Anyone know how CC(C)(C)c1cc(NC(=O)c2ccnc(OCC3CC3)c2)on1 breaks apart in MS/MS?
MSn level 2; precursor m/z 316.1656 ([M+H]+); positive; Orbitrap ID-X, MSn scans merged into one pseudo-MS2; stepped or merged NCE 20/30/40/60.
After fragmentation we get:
strong (>30%): 55.0542 [C4H7+] 121.0396 [C6H5N2O+] 139.0502 [C6H7N2O2+] 179.0452 262.1185 [C13H16N3O3+] 316.1658 [C17H22N3O3+]
medium (5-30%): 78.0337 [C5H4N+] 140.0342
